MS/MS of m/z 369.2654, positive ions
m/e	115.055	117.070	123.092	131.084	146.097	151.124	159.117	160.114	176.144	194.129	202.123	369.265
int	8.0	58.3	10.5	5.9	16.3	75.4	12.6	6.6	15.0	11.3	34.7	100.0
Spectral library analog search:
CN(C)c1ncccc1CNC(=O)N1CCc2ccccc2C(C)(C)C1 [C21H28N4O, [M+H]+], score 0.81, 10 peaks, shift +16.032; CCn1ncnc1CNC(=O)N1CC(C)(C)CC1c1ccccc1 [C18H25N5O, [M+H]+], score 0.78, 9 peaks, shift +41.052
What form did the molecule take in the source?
[M+H]+
Candidate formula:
C22H32N4O
Please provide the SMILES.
Cc1nn(C)c(C)c1CC(C)NC(=O)N1CCc2ccccc2C(C)(C)C1
Which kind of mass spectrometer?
Bruker timsTOF Pro 2
Energy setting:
stepped 20/40/60 eV
Collision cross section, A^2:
180.9
